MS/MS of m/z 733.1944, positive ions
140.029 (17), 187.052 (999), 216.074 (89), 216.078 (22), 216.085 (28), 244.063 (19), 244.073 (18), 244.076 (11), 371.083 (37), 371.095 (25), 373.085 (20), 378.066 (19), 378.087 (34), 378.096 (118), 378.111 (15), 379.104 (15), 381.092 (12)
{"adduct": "[2M+Na]+", "neutral_mass": "355.1024", "formula": "C15H21N3O3S2", "groups": "amide; sulfone; thiophene; pyrazole", "smiles": "Cc1nn(CC(C)C)c2sc(C(=O)NC3CCS(=O)(=O)C3)cc12", "instrument": "Bruker timsTOF Pro 2", "collision_energy": "60 eV", "ccs": "270.1"}
